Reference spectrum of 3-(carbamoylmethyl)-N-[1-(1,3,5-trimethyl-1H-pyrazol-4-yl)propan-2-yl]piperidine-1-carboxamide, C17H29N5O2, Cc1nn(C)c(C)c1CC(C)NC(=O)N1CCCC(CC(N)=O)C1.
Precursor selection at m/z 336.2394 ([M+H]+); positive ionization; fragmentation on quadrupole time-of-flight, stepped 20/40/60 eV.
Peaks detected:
Big peaks: 126.092 [C7H12NO+],143.119 [C7H15N2O+],151.124 [C9H15N2+],194.130 [C10H16N3O+],336.241 [C17H30N5O2+]
Mid-size peaks: 108.082 [C7H10N+],109.072,123.093 [C7H11N2+],124.081,168.150 [C9H18N3+],169.098 [C8H13N2O2+]
Small peaks: 81.071 [C6H9+],82.066 [C5H8N+],83.050 [C5H7O+],84.082 [C5H10N+],94.066 [C6H8N+]
Collision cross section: 170.3
